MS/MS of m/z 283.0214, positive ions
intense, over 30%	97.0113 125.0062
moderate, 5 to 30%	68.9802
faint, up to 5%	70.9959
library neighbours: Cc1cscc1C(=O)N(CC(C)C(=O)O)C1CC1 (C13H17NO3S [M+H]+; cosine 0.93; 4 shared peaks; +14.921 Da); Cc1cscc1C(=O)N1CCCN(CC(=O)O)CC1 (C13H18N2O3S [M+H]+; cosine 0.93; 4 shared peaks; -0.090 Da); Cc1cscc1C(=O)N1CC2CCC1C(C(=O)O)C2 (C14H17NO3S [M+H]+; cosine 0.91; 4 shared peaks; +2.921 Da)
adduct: [M+H]+
formula: C11H10N2O3S2
smiles: c1(C)cscc1C(=O)NCc1nc(C(=O)O)cs1
instrument: Bruker timsTOF Pro 2
collision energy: 60 eV
ccs: 162.2
